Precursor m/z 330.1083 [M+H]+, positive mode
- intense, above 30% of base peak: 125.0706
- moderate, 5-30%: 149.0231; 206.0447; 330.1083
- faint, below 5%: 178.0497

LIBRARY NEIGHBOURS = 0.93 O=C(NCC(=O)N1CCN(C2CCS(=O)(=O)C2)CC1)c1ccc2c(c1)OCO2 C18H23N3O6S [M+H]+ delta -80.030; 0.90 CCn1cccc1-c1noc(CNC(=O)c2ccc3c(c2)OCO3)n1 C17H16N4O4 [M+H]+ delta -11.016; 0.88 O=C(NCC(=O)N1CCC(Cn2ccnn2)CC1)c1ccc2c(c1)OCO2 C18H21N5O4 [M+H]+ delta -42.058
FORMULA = C16H15N3O5
PRECURSOR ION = C16H16N3O5+
FRAGMENTS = 206.0447 C10H8NO4+; 149.0231 C8H5O3+; 125.0706 C6H9N2O+
SMILES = CC(=NNC(=O)CNC(=O)c1ccc2c(c1)OCO2)c1ccco1
INSTRUMENT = Orbitrap ID-X
COLLISION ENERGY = 15% (normalized)
